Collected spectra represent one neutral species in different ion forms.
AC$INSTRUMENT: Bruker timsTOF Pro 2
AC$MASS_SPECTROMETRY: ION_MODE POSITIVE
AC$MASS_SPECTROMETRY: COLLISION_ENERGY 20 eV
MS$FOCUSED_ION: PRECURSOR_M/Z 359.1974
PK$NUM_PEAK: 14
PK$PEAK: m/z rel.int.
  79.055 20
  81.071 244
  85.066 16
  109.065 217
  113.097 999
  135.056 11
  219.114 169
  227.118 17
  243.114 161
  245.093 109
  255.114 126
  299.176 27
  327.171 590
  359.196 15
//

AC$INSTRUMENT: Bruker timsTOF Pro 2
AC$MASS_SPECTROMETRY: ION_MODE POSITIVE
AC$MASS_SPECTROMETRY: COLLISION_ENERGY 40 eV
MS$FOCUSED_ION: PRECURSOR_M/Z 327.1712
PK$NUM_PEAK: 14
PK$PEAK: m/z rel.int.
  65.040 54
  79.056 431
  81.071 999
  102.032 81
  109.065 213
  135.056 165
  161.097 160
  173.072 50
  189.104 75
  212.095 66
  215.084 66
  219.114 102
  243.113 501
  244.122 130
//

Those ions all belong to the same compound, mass 358.1901 from 359.1974 as [M+H]+, 358.1901 from 327.1712 as [M+H-CH3OH]+.
Best-fit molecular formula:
C20H26N2O4
Assign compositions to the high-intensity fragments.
from the [M+H]+ precursor, 327.171 C19H23N2O3+, 243.114 C14H15N2O2+, 219.114 C12H15N2O2+, 113.097 C7H13O+, 81.071 C6H9+
What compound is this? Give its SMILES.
C1CCCC(OC)(c2nc(-c3ccc(OC4CCOCC4)cc3)no2)C1
